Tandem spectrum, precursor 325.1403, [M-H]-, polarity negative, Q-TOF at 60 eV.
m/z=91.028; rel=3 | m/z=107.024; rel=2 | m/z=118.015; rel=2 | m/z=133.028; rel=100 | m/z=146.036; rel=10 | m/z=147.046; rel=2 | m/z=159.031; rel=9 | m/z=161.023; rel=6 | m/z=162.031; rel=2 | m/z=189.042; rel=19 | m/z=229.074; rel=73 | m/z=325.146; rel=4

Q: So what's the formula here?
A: C16H18N6O2
Q: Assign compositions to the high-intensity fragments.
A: 229.074 C11H9N4O2-, 189.042 C8H5N4O2-, 146.036 C7H4N3O-
Q: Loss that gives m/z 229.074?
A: C5H8N2
Q: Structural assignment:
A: Cn1cc(CC2CCN(C(=O)c3cnc4[nH]c(=O)[nH]c4c3)C2)cn1
